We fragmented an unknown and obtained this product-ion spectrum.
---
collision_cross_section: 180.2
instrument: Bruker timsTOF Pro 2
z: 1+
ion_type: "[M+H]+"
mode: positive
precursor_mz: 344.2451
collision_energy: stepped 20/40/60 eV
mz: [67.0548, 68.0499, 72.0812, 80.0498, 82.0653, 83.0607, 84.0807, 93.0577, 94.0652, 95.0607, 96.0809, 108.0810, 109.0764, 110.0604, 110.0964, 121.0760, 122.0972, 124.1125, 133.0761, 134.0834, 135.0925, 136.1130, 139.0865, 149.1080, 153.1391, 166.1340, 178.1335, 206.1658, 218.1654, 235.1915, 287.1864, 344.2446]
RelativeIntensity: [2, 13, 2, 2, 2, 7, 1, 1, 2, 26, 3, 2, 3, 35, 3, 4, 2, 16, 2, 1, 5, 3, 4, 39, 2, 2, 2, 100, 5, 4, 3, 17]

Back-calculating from [M+H]+, 344.2451 - 1.0073 yields a neutral mass of 343.2378 Da.
10 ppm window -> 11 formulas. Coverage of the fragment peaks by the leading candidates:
C16H30FN5O2 -1.5 ppm, 96%
C19H29N5O +1.8 ppm, 100%
C17H34N3O2P -3.0 ppm, 98%
C16H33N5OS -8.0 ppm, 96%
C19H34FNOS +9.6 ppm, 68%
Chosen: C19H29N5O. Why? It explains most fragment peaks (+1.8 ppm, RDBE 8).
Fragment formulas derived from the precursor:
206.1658 C12H20N3+, loss of C7H10N2O
149.1080 C9H13N2+, loss of C10H17N3O
124.1125 C8H14N+, loss of C11H16N4O
110.0604 C6H8NO+, loss of C13H22N4
95.0607 C5H7N2+, loss of C14H23N3O
83.0607 C4H7N2+, loss of C15H23N3O
68.0499 C4H6N+, loss of C15H24N4O
Bond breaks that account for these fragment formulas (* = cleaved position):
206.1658 *C1CCCN(C2CC2)C1c1ccnn1C
124.1125 *C1CCCN(C2CC2)C1*
110.0604 *Cc1c(C)noc1C
95.0607 *C(*)c1ccnn1C
This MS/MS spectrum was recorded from Cc1noc(C)c1CNCC1CCCN(C2CC2)C1c1ccnn1C, which has the formula C19H29N5O.
